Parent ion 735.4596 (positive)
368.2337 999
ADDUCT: [2M+H]+
FORMULA: C22H29N3O2
FRAGMENTS: 368.2337 C22H30N3O2+
INSTRUMENT: Bruker timsTOF Pro 2
COLLISION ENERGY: 20 eV
CCS: 285.9
